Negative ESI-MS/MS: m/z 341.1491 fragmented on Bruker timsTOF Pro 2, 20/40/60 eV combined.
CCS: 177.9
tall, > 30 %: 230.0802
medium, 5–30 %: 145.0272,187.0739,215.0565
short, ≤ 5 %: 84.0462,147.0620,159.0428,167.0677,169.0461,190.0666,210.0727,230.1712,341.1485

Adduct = [M-H]-
Formula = C17H21F3N2O2
Smiles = CC(=O)NC(C)(C(=O)NC(C)C1CC1)c1cccc(C(F)(F)F)c1
